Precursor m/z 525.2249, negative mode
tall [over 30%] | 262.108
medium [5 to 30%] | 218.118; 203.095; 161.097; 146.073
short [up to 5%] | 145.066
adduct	[2M-H]-
formula	C14H17NO4
groups	carboxylic acid, lactam, methoxy, benzene ring
smiles	COc1ccc(C2C(C(=O)O)CCC(=O)N2C)cc1
name	2-(4-methoxyphenyl)-1-methyl-6-oxopiperidine-3-carboxylic acid
instrument	Bruker timsTOF Pro 2
collision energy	stepped 20/40/60 eV
ccs	223.7
